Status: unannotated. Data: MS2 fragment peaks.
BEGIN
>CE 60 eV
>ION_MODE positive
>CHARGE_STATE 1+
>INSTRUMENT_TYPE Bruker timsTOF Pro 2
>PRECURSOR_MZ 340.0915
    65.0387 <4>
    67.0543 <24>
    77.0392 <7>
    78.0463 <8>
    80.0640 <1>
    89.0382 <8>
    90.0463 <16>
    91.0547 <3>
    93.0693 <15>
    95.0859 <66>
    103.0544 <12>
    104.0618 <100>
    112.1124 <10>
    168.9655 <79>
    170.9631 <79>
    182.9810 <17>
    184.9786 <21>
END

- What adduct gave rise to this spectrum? [M+H]+
- Ion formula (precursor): C16H23BrNO2+
- Fragment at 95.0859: C7H11+
- Predicted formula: C16H22BrNO2
- Count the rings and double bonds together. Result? 6
- Structural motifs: amide; alcohol; benzene ring; aryl bromide
- Output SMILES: O=C(CCc1ccc(Br)cc1)NCC1CCCC(O)C1
